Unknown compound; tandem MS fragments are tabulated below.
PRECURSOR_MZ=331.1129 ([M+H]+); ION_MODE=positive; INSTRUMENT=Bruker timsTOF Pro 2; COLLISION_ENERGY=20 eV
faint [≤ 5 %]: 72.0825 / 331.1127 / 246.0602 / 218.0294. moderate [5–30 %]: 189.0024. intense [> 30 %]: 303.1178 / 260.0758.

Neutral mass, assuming [M+H]+: 331.1129 - 1.0073 = 330.1056 Da.
Neutral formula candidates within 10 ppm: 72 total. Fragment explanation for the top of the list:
C12H13F3N6O2 +1.3 ppm, 100%
C14H19FN2O4S +2.0 ppm, 100%
C13H18N2O8 -2.1 ppm, 100%
C10H18N8OS2 +3.4 ppm, 100%
The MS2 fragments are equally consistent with C14H19FN2O4S and with C13H18N2O8; C14H19FN2O4S is the formula (+2.0 ppm, RDBE 6).
Given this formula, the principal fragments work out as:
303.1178 C13H20FN2O3S+, loss of carbon monoxide (CO)
260.0758 C11H15FNO3S+, loss of C3H5NO
189.0024 C7H6FO3S+, loss of C7H14N2O
Pieces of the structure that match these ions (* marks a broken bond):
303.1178 *NCCCN(C(*)CC)S(=O)(=O)c1ccc(OC)cc1F
260.0758 *CN(C(*)CC)S(=O)(=O)c1ccc(OC)cc1F
189.0024 *S(=O)(=O)c1ccc(OC)cc1F
Correct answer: c1cc(S(=O)(=O)N2CCCNC(=O)C2CC)c(F)cc1OC with formula C14H19FN2O4S
